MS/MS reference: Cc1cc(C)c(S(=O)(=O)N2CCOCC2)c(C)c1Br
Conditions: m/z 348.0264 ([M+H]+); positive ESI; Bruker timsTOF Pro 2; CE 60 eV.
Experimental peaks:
86.0606:5 91.0547:22 103.0548:15 115.0547:30 117.0706:100 196.9972:7
CCS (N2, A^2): 166.2
